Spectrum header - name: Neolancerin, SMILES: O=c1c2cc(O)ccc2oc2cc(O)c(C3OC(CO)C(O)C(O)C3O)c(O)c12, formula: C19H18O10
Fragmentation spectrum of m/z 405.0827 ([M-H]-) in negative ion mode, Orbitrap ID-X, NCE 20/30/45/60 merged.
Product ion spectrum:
-----
* 213.0549: 13
* 228.0418: 3
* 243.0289: 7
* 255.0290: 11
* 256.0369: 14
* 257.0446: 73
* 267.0291: 2
* 269.0447: 8
* 285.0397: 100
* 297.0396: 10
* 315.0502: 28
* 327.0499: 2
* 405.0822: 69
-----
